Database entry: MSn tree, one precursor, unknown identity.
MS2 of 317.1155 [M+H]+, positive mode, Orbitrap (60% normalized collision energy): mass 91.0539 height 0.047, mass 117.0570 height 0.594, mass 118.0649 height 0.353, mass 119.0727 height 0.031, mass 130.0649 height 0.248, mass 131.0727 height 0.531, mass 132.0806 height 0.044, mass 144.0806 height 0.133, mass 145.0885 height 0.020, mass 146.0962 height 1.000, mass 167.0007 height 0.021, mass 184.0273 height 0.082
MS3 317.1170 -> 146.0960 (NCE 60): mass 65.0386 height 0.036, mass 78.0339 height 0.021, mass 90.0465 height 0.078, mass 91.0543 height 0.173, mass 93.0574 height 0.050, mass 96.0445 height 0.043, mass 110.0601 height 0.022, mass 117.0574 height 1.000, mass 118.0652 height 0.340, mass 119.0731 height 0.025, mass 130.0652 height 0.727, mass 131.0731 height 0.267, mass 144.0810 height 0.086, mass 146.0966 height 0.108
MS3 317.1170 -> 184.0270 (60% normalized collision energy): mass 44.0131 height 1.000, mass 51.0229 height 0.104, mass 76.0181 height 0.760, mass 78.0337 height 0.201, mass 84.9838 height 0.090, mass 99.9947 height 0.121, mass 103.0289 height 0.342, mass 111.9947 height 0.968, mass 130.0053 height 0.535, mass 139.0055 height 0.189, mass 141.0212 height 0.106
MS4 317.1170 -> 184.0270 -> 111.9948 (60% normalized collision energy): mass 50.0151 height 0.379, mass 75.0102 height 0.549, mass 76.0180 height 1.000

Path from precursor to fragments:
C16H18ClN4O+ -(C6H6ClN3O)-> C10H12N+
C16H18ClN4O+ -(C9H11N)-> C7H7ClN3O+ -(C2H4N2O)-> C5H3ClN+
Predicted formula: C16H17ClN4O. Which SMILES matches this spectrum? NC(=O)c1cnc(N2CCC(c3ccccn3)CC2)c(Cl)c1.
